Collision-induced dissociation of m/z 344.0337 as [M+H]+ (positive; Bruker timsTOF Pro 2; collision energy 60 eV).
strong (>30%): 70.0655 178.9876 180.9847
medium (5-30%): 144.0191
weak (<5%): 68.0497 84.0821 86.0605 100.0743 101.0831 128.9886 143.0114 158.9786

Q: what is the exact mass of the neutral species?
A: 343.0257
Q: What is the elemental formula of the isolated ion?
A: C12H14ClF3NO3S+
Q: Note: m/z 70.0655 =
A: C4H8N+
Q: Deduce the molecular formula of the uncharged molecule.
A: C12H13ClF3NO3S
Q: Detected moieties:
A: sulfonamide, benzene ring, morpholine, trifluoromethyl, aryl chloride
Q: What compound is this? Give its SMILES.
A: CC1CN(S(=O)(=O)c2ccc(Cl)c(C(F)(F)F)c2)CCO1
Q: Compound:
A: 4-[4-chloro-3-(trifluoromethyl)benzenesulfonyl]-2-methylmorpholine
